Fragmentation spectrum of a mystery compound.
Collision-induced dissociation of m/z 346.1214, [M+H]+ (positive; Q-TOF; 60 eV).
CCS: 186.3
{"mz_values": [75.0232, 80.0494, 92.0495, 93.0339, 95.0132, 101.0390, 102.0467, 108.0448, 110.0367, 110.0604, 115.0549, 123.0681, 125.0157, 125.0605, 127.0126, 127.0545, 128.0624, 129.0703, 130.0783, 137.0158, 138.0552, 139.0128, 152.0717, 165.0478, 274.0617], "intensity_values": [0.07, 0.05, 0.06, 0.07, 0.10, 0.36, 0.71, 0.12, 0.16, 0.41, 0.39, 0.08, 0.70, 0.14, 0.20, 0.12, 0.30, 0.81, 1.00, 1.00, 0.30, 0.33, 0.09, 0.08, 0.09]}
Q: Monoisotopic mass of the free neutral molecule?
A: 345.1132
Q: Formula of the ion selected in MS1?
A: C19H21ClNO3+
Q: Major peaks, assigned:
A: 137.0158 C8H6Cl+, 130.0783 C10H10+, 129.0703 C10H9+
Q: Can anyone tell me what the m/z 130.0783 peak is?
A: C10H10+
Q: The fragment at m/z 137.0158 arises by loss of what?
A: C11H15NO3
Q: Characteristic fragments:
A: 125.0157 = chlorobenzyl
Q: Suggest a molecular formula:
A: C19H20ClNO3
Q: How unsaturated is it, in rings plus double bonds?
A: 10
Q: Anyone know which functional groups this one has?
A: amide; methoxy; benzene ring; aryl chloride
Q: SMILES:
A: COc1ccc(NC(=O)C2(c3cccc(Cl)c3)CCC2)cc1OC
Q: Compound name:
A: 1-(3-chlorophenyl)-N-(3,4-dimethoxyphenyl)cyclobutane-1-carboxamide
